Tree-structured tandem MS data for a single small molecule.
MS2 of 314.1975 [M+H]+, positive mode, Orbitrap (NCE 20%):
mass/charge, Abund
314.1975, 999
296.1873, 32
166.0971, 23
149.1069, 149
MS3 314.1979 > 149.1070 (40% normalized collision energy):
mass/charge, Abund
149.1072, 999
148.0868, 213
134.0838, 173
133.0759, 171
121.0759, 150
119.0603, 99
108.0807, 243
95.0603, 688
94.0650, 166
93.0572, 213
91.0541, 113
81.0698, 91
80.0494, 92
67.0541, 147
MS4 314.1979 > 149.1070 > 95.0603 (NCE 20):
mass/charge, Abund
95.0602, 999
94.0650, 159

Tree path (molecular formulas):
C17H24N5O+ -(C8H11N3O)-> C9H13N2+ -(C4H6)-> C5H7N2+
Which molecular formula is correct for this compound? C17H23N5O. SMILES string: CN(C)c1ccnc(C(=O)N2CCCCC2c2ccnn2C)c1.
